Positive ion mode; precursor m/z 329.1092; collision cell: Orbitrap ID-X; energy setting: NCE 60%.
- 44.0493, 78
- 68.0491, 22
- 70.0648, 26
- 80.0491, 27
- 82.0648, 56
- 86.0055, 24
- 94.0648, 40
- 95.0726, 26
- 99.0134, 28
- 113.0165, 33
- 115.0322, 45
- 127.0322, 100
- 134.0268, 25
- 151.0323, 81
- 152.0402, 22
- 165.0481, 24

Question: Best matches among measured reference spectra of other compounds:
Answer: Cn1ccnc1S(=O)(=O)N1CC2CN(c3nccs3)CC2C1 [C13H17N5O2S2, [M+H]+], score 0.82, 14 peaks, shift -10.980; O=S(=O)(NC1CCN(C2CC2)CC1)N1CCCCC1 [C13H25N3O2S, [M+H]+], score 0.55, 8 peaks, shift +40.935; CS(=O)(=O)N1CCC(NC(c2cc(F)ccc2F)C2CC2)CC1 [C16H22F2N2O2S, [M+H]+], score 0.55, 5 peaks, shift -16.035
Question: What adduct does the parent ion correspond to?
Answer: [M+H]+
Question: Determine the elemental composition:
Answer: C13H20N4O2S2
Question: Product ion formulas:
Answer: 151.0323 C7H7N2S+, 127.0322 C5H7N2S+, 44.0493 C2H6N+
Question: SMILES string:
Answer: O=S(=O)(N1CCCC1)N1CC2CN(c3nccs3)CC2C1
